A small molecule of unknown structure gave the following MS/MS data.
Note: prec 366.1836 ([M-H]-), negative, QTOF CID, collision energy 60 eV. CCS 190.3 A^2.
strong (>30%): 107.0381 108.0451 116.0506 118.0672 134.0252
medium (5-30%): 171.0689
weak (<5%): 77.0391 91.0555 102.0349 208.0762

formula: C21H25N3O3
smiles: CCOc1ccccc1NC(=O)C(c1ccccc1)N1CC(C)(C(N)=O)C1
name: 1-{[(2-ethoxyphenyl)carbamoyl](phenyl)methyl}-3-methylazetidine-3-carboxamide
